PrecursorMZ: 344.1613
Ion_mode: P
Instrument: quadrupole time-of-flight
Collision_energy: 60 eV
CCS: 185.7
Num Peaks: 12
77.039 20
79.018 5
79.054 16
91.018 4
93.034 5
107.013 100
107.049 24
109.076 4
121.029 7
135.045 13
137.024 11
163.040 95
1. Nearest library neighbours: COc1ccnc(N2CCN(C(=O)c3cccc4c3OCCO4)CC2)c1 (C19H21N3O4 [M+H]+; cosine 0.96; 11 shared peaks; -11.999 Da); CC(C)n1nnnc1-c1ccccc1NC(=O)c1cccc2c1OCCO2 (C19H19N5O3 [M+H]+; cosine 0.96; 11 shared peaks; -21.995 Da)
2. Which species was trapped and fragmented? [M+H]+
3. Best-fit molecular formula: C18H21N3O4
4. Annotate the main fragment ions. 163.040 C9H7O3+, 107.049 C7H7O+, 107.013 C6H3O2+, 79.054 C6H7+, 77.039 C6H5+
5. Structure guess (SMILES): Cc1nn(C)cc1C1OCCC1NC(=O)c1cccc2c1OCCO2
6. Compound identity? N-[(2R,3S)-2-(1,3-dimethyl-1H-pyrazol-4-yl)oxolan-3-yl]-2,3-dihydro-1,4-benzodioxine-5-carboxamide
